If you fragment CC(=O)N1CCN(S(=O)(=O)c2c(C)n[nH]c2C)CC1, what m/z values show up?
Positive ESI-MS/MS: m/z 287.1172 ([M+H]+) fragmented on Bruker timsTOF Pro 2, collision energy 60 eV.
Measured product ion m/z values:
strong (>30%): 85.077 [C4H9N2+] 97.076 [C5H9N2+] 87.092 [C4H11N2+] 159.023
medium (5-30%): 95.061 [C5H7N2+] 83.061 [C4H7N2+] 96.068 [C5H8N2+] 143.006 [C5H5NO2S+]
CCS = 162.3
